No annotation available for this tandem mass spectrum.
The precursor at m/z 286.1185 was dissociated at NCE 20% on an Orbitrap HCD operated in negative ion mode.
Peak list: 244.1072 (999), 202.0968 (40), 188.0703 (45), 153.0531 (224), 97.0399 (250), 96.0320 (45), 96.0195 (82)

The [M-H]- assignment implies a neutral mass of 286.1185 + 1.0073 = 287.1258 Da.
13 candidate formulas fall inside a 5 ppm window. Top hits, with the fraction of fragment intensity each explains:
C10H17F4N3O2 +0.3 ppm, 79%
C9H18N7O2P -0.6 ppm, 100%
C8H14FN9O2 +1.1 ppm, 100%
C10H18ClN7O -1.3 ppm, 84%
C15H17N3O3 -4.2 ppm, 100%
Result: C15H17N3O3 (-4.2 ppm, RDBE 9). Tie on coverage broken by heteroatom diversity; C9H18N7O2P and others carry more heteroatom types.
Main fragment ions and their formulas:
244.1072 C13H14N3O2-, loss of ketene (C2H2O)
202.0968 C11H12N3O-, loss of C4H4O2
188.0703 C11H10NO2-, loss of C4H6N2O
153.0531 C6H7N3O2-, loss of C9H9O
97.0399 C4H5N2O-, loss of C11H11NO2
96.0320 C4H4N2O-, loss of C11H12NO2
Fragment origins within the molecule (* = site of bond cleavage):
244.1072 *NC(Cc1ccccc1)C(=O)Nc1cc(C)on1
188.0703 *C(=O)C(Cc1ccccc1)NC(C)=O
153.0531 *NC(*)C(=O)Nc1cc(C)on1
97.0399 *Nc1cc(C)on1
Candidate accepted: CC(=O)NC(Cc1ccccc1)C(=O)Nc1cc(C)on1, C15H17N3O3.
